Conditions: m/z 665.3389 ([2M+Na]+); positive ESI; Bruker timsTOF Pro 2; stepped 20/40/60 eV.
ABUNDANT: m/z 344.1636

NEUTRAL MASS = 321.1740
FORMULA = C18H24FNO3
